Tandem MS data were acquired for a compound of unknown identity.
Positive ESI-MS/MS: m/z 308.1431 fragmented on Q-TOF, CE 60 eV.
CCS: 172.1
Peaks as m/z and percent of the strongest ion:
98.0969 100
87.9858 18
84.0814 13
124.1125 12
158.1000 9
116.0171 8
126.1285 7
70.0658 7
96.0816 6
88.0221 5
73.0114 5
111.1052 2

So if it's [M+H]+, the molecule itself is 308.1431 - 1.0073 = 307.1358 Da.
32 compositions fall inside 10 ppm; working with C15H21N3O2S (+1.2 ppm; RDBE 7).
Subformula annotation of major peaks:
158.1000 C8H16NS+, loss of C7H6N2O2
126.1285 C8H16N+, loss of C7H6N2O2S
124.1125 C8H14N+, loss of C7H8N2O2S
98.0969 C6H12N+, loss of C9H10N2O2S
96.0816 C6H10N+, loss of C9H12N2O2S
88.0221 C3H6NS+, loss of C12H16N2O2
84.0814 C5H10N+, loss of C10H12N2O2S; tetrahydropyridinium (piperidine type)
73.0114 C3H5S+, loss of C12H17N3O2
70.0658 C4H8N+, loss of C11H14N2O2S
Best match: Cc1occc1-c1nnc(SCCCN2CCCCC2)o1 [C15H21N3O2S]
